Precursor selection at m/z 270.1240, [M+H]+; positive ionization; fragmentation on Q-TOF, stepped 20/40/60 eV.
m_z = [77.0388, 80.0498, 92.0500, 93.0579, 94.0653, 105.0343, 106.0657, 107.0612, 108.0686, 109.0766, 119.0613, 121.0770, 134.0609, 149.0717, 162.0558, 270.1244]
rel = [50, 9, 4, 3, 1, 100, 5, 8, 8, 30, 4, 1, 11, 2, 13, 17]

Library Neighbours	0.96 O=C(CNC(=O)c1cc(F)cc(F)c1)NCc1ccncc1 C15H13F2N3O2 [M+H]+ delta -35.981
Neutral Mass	269.1164
Formula	C15H15N3O2
Diagnostic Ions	105.0343 = benzoyl; 77.0388 = phenyl
Groups	amide; benzene ring; pyridine
Smiles	c1ccc(C(=O)NCC(=O)NCc2ccncc2)cc1
